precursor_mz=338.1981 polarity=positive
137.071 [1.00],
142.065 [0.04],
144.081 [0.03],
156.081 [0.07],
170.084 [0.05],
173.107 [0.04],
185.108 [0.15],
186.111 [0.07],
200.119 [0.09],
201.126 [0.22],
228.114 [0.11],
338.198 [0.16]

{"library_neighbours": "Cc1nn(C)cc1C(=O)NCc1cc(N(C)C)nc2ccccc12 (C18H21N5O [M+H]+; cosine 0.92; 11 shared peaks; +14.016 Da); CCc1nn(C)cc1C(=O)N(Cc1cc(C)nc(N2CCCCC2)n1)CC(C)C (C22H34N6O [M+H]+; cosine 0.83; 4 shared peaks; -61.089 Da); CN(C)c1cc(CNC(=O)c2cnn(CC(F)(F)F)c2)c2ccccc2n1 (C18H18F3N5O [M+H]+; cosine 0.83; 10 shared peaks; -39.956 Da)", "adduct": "[M+H]+", "neutral_mass": "337.1903", "candidate_formulas": "C16H32FNOS2 (-0.3 ppm), C19H23N5O (+1.7 ppm), C16H29F2NO2S (+6.3 ppm); 23 CHNOPSFCl formulas within 10 ppm", "formula": "C19H23N5O", "fragments": "228.114 C13H14N3O+; 200.119 C12H14N3+; 185.108 C12H13N2+; 173.107 C11H13N2+; 170.084 C11H10N2+; 156.081 C11H10N+; 142.065 C10H8N+; 137.071 C7H9N2O+", "groups": "amide; benzene ring; pyridine; pyrazole", "smiles": "Cc1nn(C)c(C)c1C(=O)NCc1cc(N(C)C)nc2ccccc12", "instrument": "Bruker timsTOF Pro 2", "collision_energy": "40 eV", "ccs": "187.9"}
